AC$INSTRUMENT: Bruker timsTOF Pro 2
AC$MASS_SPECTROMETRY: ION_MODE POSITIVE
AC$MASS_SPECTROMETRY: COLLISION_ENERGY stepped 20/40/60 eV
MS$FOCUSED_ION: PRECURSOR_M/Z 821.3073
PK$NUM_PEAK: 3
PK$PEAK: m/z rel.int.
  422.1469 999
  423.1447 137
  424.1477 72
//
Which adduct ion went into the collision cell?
[2M+Na]+
What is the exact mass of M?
399.1574
What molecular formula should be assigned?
C19H22ClN7O
Product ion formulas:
422.1469 C19H22ClN7NaO+
